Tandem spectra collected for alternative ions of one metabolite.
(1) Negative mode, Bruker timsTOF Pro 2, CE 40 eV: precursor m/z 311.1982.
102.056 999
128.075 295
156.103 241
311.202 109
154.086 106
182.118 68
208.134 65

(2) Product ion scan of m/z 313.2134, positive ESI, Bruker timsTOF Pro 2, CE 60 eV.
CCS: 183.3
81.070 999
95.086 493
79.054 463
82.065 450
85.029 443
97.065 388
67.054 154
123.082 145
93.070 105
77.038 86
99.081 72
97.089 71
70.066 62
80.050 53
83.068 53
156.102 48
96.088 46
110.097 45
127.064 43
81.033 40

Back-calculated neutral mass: 312.2055 from 311.1982 as [M-H]-; 312.2061 from 313.2134 as [M+H]+.
FORMULA: C16H28N2O4
FRAGMENTS: from the [M+H]+ precursor, 95.086 C7H11+; 85.029 C4H5O2+; 82.065 C5H8N+; 81.070 C6H9+; 79.054 C6H7+
SMILES: CCN(CC(=O)O)C1CC(NC(=O)CCC2CCCCO2)C1
